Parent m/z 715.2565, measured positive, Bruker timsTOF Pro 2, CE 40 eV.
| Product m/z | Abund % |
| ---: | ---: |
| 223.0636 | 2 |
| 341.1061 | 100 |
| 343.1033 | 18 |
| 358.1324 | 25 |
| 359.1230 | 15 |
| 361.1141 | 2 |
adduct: [2M+H]+
formula: C19H20ClN3O2
precursor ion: C38H41Cl2N6O4+
fragments: 358.1324 C19H21ClN3O2+
rdbe: 11
smiles: Cc1ccccc1N1CCCC(Nc2ccc(Cl)c(C(N)=O)c2)C1=O
